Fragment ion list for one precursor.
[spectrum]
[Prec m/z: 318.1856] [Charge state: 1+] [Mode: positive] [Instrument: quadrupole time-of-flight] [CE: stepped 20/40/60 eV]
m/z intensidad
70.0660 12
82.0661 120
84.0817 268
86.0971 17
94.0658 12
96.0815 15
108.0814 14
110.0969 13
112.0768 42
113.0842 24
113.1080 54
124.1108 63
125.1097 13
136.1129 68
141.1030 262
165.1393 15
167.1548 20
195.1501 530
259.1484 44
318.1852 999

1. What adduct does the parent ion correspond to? [M+H]+
2. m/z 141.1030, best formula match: C7H13N2O+
3. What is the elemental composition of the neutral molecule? C14H27N3O3S
4. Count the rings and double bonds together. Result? 3
5. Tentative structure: CCS(=O)(=O)N(C)C1CCN(C2CCCN(C)C2=O)CC1
6. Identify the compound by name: N-methyl-N-{1'-methyl-2'-oxo-[1,3'-bipiperidin]-4-yl}ethane-1-sulfonamide
